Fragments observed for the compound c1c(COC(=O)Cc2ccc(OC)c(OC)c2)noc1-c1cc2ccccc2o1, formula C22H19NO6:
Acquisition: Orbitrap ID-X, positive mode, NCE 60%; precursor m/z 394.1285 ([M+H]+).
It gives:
    151.0751;100 C9H11O2+
    170.0599;24 C11H8NO+
    115.0539;17
    145.0282;11 C9H5O2+
    107.0487;7 C7H7O+
    142.0650;6 C10H8N+
    108.0566;4 C7H8O+
    131.0487;3 C9H7O+
    91.0540;3 C7H7+
    216.0653;3 C12H10NO3+
    135.0437;2 C8H7O2+
